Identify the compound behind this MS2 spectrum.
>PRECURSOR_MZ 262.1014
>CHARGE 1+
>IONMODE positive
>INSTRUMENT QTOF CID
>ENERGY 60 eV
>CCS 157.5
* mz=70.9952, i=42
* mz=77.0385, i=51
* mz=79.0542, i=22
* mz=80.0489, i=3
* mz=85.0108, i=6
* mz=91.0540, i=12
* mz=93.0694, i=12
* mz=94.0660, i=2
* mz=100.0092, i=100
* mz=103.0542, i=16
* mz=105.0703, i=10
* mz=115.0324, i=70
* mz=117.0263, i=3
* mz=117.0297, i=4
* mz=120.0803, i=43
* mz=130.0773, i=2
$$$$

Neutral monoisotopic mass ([M+H]+): 262.1014 - 1.0073 = 261.0941 Da
Tolerance 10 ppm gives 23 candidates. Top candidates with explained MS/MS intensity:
C7H14F3N3O4 +1.8 ppm, 62%
C13H15N3OS +2.1 ppm, 98%
C10H16FN3O2S -2.3 ppm, 98%
C11H17FNO3P +4.3 ppm, 87%
C10H13F2N3O3 +6.2 ppm, 100%
Tie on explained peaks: C13H15N3OS vs C10H13F2N3O3. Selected C13H15N3OS at +2.1 ppm, RDBE 8.
The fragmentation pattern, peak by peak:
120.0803 C8H10N+, loss of C5H6N2OS
115.0324 C4H7N2S+, loss of C9H9NO
105.0703 C8H9+, loss of C5H7N3OS
103.0542 C8H7+, loss of C5H9N3OS
100.0092 C3H4N2S+, loss of C10H12NO
93.0694 C7H9+, loss of C6H7N3OS
91.0540 C7H7+, loss of C6H9N3OS
77.0385 C6H5+, loss of C7H11N3OS; phenyl
Candidate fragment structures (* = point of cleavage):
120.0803 *Nc1ccc(C)cc1C
115.0324 *c1snnc1CC
105.0703 *c1ccc(C)cc1C
103.0542 *c1ccc(C)cc1C
Compound: CCc1nnsc1C(=O)Nc1ccc(C)cc1C; Formula: C13H15N3OS
